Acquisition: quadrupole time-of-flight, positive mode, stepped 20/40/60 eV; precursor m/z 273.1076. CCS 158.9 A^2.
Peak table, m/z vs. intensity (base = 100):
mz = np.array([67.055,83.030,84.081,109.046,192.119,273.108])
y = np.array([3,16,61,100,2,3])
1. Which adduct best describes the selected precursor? [M+H]+
2. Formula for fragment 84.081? C5H10N+
3. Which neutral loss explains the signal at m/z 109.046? C5H12N2O2S
4. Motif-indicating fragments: 109.046 = fluorobenzyl
5. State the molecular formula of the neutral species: C12H17FN2O2S
6. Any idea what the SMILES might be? NCC(NS(=O)(=O)Cc1ccccc1F)C1CC1
